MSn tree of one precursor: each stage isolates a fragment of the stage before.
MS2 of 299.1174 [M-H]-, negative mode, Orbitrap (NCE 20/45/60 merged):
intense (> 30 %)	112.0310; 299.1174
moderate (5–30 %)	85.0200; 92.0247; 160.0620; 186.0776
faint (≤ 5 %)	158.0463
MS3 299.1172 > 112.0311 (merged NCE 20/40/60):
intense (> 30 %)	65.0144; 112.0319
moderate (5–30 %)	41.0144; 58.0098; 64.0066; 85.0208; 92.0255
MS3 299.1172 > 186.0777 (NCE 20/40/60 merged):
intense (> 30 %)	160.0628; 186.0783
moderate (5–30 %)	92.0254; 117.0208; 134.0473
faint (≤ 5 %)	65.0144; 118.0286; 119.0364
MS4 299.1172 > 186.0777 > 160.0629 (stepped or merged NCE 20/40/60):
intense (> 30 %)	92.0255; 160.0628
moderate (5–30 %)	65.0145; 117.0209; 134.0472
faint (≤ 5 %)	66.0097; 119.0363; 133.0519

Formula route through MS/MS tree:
C13H12FN8- -(C9H9N5)-> C4H3FN3-
C13H12FN8- -(C4H4FN3)-> C9H8N5- -(C2H2)-> C7H6N5-
1. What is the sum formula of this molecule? C13H13FN8
2. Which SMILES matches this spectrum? Fc1cnc(N2CCN(c3ncnc4nc[nH]c34)CC2)nc1
